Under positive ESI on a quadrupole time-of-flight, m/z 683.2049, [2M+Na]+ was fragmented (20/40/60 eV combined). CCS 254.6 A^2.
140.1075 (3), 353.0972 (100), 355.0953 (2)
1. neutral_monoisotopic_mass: 330.1072
2. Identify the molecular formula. C14H22N2O3S2
3. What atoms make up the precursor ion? C28H44N4NaO6S4+
4. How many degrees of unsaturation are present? 5
5. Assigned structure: CCc1ccc(S(=O)(=O)NCCN2CCCCCC2=O)s1
